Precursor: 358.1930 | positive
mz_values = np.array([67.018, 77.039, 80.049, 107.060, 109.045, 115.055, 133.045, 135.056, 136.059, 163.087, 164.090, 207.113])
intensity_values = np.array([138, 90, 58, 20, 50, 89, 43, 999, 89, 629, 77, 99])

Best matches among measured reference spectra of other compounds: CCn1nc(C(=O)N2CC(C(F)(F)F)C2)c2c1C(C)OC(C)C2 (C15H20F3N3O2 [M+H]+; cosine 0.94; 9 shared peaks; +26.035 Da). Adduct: [M+H]+. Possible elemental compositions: C20H24FN3O2 (+1.3 ppm), C16H20FN9 (+8.8 ppm), C11H28ClN7O4 (-9.5 ppm), C25H24FN (-10.0 ppm); 46 CHNOPSFCl formulas within 10 ppm. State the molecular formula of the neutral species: C20H24FN3O2. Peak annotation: 207.113 C11H15N2O2+, 135.056 C7H7N2O+, 67.018 C4H3O+. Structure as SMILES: CCn1nc(C(=O)NC2(c3ccccc3F)CC2)c2c1C(C)OC(C)C2. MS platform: Bruker timsTOF Pro 2. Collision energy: 60 eV. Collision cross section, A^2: 188.3.
